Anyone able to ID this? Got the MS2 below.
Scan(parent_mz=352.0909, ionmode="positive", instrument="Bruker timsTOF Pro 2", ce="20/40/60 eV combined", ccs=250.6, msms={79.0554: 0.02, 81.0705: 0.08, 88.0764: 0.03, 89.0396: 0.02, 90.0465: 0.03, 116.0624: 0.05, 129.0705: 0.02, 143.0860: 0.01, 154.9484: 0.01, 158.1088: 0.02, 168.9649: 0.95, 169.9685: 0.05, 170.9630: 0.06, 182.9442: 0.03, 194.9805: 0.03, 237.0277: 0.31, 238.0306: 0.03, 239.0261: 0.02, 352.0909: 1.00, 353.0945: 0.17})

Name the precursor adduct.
[M+H]+
Elemental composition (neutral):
C17H22BrNO2
Q: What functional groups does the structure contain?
amide, alcohol, benzene ring, aryl bromide
Please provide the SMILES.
O=C(N1CC(CO)C1)C1(c2cccc(Br)c2)CCCCC1
